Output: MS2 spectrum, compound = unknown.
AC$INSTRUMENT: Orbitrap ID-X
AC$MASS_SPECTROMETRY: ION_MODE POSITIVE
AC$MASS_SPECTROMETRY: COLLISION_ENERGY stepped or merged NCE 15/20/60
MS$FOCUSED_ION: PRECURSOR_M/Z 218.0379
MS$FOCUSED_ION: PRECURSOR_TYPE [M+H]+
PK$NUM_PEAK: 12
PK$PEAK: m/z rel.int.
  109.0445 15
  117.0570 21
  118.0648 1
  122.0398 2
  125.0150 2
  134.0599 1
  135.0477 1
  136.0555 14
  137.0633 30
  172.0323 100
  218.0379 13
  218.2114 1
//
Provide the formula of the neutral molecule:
C9H9ClFNO2
Putative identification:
2-CHLORO-6-FLUORO-DL-PHENYLALANINE
Structure, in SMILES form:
NC(Cc1c(F)cccc1Cl)C(=O)O
